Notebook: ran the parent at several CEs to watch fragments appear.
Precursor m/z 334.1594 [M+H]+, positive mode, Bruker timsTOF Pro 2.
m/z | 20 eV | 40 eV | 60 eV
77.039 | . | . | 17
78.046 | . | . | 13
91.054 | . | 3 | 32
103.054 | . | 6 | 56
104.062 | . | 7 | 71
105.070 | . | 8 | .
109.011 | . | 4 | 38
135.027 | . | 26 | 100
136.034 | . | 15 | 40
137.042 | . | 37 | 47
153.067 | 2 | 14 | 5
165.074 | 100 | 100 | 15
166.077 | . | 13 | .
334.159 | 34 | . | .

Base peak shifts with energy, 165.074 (C10H13S+) first, then 135.027 (C8H7S+) at the top of the ramp.
Question: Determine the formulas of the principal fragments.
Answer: 165.074 C10H13S+, 153.067 C7H9N2O2+, 137.042 C8H9S+, 136.034 C8H8S+, 135.027 C8H7S+, 109.011 C6H5S+, 104.062 C8H8+, 103.054 C8H7+
Question: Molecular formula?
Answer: C17H23N3O2S
Question: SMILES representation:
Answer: c1cc(SCC)ccc1C(C)NC(=O)NCc1c(C)noc1C
